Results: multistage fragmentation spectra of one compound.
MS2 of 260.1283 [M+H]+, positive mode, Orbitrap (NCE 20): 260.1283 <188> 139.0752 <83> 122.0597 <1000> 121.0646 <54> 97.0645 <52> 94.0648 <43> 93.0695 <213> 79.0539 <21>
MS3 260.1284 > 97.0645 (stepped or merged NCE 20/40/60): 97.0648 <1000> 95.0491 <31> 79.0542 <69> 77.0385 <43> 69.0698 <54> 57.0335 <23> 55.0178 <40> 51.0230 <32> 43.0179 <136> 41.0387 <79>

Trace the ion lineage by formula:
C15H18NO3+ -(C9H9NO2)-> C6H9O+
FORMULA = C15H17NO3
CLASS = Amino acids, peptides, and analogues
SMILES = CC=CC=CC(CC(=O)O)Nc1ccc(C=O)cc1
